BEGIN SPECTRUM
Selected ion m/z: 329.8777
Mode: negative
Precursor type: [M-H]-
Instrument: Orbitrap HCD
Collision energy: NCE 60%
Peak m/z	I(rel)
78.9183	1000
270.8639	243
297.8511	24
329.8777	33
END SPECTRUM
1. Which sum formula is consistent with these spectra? C10H7Br2NO2
2. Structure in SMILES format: COC(=O)c1c[nH]c2cc(Br)c(Br)cc12
